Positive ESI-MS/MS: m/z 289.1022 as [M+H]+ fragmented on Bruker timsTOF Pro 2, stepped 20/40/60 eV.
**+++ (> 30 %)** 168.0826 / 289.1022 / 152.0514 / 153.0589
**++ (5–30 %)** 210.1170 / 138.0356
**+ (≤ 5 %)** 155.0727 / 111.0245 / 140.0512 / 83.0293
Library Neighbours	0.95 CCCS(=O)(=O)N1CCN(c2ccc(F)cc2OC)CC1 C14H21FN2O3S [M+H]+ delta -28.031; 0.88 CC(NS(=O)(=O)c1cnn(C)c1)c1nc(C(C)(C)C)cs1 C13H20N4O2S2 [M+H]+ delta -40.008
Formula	C12H17FN2O3S
Smiles	COc1cc(F)ccc1N1CCN(S(C)(=O)=O)CC1
